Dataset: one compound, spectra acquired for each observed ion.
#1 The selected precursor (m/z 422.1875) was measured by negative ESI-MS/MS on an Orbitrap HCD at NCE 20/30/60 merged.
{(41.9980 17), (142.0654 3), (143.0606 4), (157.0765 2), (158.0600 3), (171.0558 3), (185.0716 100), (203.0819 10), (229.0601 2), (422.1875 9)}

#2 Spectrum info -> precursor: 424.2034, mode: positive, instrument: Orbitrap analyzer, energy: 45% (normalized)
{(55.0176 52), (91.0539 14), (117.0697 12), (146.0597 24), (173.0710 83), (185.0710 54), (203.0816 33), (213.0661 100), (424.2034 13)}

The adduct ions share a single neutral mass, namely 423.1948 from 422.1875 as [M-H]-; 423.1961 from 424.2034 as [M+H]+.
1. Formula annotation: C27H25N3O2
2. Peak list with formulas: from the [M+H]+ precursor, 213.0661 C12H9N2O2+; 185.0710 C11H9N2O+; 173.0710 C10H9N2O+; 91.0539 C7H7+; 55.0176 C3H3O+
3. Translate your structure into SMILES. O=C(Cn1cnc(-c2ccccc2)cc1=O)NCCC(c1ccccc1)c1ccccc1
